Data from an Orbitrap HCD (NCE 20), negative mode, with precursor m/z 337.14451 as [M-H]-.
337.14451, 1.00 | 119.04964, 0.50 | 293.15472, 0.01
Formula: C21H22O4
Fragments: 119.04964 C8H7O-
Class: Phenylpropanoids and polyketides > Linear 1,3-diarylpropanoids
Np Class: Shikimates and Phenylpropanoids; Flavonoids
Groups: ketone, phenol, methoxy, benzene ring, prenyl
Smiles: COc1ccc(C(=O)C=Cc2ccc(O)cc2)c(O)c1CC=C(C)C
Name: 4-Hydroxyderricin
Main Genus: Angelica
